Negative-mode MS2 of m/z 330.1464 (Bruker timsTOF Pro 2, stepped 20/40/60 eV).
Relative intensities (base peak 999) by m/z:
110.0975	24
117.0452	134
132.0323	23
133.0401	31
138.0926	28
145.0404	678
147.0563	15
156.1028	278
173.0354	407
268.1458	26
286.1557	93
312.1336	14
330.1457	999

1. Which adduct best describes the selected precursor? [M-H]-
2. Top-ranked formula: C17H21N3O4
3. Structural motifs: carboxylic acid; amide; benzene ring; piperidine; imidazole
4. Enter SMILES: O=C(O)CCC1CCCCN1C(=O)Cn1c(=O)[nH]c2ccccc21
